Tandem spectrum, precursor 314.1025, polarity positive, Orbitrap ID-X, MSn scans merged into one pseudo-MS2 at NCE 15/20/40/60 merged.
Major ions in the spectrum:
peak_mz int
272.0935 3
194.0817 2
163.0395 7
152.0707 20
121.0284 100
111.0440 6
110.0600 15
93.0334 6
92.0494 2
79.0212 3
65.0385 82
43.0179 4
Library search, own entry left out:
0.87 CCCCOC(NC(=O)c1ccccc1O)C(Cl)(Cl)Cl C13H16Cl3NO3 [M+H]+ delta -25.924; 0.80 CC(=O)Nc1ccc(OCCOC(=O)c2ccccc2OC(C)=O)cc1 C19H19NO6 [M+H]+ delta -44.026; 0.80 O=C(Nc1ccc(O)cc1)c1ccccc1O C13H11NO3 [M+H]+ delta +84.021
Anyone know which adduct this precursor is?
[M+H]+
Top-ranked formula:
C17H15NO5
Groups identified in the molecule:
lactone, amide, benzene ring
Compound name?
Parcetasal
What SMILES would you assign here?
CC(=O)Nc1ccc(OC2(C)OC(=O)c3ccccc3O2)cc1
